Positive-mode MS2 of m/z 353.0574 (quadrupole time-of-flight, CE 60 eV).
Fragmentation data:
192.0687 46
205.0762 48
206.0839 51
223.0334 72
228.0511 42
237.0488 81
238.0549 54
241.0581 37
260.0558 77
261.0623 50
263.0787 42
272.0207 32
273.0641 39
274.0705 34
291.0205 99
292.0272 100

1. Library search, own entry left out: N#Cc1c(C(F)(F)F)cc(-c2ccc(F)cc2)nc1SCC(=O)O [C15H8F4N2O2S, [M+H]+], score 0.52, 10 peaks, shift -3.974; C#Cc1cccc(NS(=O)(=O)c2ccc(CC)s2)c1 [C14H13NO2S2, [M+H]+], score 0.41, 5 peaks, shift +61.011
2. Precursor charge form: [M+H]+
3. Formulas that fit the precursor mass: C16H11F3N2O2S (+2.2 ppm), C14H18Cl2O6 (+5.9 ppm), C17H12F3O3P (+7.1 ppm), C23H9FO3 (-9.8 ppm), C21H11ClF2O (+9.9 ppm); 150 CHNOPSFCl formulas within 10 ppm
4. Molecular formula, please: C16H11F3N2O2S
5. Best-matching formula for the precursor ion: C16H12F3N2O2S+
6. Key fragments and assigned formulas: 291.0205 C14H6F3N2S+, 261.0623 C14H8F3N2+, 192.0687 C13H8N2+
7. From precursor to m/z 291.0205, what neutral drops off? C2H6O2
8. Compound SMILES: Cc1ccc(-c2cc(C(F)(F)F)c(C#N)c(SCC(=O)O)n2)cc1
